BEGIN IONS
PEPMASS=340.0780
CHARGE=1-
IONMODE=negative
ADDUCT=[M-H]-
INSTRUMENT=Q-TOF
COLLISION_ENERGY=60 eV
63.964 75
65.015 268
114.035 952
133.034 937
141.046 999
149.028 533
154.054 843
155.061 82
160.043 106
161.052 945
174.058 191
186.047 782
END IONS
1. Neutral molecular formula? C14H16FN3O4S
2. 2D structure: COC(=O)C(C)(C)NS(=O)(=O)c1ccc(-n2cccn2)c(F)c1
